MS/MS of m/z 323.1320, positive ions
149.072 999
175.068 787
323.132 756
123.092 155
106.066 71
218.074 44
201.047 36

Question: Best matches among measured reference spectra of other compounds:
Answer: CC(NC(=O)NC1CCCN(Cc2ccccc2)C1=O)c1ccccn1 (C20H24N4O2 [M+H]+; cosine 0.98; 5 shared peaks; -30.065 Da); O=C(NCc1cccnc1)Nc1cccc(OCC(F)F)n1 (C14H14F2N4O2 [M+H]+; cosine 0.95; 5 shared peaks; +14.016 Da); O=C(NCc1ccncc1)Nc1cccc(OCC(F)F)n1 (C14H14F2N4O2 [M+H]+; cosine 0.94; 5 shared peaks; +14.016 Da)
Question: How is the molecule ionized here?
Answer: [M+H]+
Question: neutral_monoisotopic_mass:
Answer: 322.1241
Question: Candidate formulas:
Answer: C15H16F2N4O2 (+1.8 ppm), C18H15FN4O (+5.4 ppm), C17H19FO5 (+9.5 ppm); 50 CHNOPSFCl formulas within 10 ppm
Question: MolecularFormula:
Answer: C15H16F2N4O2
Question: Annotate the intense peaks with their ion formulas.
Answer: 218.074 C8H10F2N3O2+; 201.047 C8H7F2N2O2+; 175.068 C7H9F2N2O+
Question: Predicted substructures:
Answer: urea; pyridine
Question: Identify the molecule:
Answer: 3-[6-(2,2-difluoroethoxy)pyridin-2-yl]-1-[1-(pyridin-4-yl)ethyl]urea
Question: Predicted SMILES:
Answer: CC(NC(=O)Nc1cccc(OCC(F)F)n1)c1ccncc1
Question: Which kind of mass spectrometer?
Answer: Bruker timsTOF Pro 2
Question: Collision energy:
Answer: 20 eV
Question: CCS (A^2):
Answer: 174.8
